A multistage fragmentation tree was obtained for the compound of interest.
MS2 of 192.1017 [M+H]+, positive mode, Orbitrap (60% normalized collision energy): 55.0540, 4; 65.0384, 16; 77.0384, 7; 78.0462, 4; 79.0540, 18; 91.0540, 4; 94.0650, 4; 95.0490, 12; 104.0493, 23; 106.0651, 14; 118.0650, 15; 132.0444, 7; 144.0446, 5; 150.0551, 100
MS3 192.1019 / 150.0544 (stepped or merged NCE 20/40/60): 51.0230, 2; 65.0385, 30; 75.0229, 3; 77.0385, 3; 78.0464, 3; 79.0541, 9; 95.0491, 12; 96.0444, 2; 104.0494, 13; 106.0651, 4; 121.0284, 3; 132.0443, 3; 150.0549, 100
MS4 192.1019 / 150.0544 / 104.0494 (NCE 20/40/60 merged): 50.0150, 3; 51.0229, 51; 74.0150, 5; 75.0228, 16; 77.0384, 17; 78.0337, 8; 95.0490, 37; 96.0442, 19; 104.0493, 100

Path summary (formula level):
C11H14NO2+, minus C3H6 gives C8H8NO2+, minus CH2O2 gives C7H6N+
FORMULA	C11H13NO2
SMILES	O=C(O)c1cccc(N2CCCC2)c1
